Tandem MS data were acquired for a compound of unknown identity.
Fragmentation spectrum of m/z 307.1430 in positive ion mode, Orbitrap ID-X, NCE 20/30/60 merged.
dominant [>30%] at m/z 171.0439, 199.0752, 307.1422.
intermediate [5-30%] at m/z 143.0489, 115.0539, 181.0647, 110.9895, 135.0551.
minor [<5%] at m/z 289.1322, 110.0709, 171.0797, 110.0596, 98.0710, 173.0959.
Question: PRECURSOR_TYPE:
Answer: [M+H]+
Question: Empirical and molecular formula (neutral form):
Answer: C19H18N2O2
Question: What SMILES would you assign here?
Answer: CCOc1ccc2ccccc2c1C(=O)Nc1cc(C)ccn1
